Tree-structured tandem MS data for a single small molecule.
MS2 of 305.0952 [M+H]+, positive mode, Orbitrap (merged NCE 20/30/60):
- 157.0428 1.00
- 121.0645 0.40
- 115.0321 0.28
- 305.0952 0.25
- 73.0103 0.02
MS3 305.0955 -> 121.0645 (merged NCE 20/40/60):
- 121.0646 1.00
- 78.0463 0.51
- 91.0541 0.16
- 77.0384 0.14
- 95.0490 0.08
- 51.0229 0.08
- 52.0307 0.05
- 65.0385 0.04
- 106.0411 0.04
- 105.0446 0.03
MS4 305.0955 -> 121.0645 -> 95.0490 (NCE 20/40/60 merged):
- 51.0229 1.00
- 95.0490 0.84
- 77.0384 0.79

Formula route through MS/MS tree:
C15H17N2O3S+ -(C7H8N2O2S)-> C8H9O+ -(C2H2)-> C6H7O+
{"formula": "C15H16N2O3S", "smiles": "COc1ccc(CC(=O)Nc2nc(C)c(C(C)=O)s2)cc1"}
